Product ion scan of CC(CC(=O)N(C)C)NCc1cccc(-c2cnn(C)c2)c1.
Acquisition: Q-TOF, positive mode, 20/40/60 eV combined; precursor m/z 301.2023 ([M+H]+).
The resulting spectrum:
tall (30-100%) at m/z 214.134 [C13H16N3+], 171.092 [C11H11N2+].
medium (5-30%) at m/z 301.203 [C17H25N4O+], 155.061 [C10H7N2+], 144.081 [C10H10N+], 130.065 [C9H8N+], 115.055 [C9H7+], 103.055, 88.076 [C4H10NO+].
short (0-5%) at m/z 143.073, 77.039 [C6H5+].
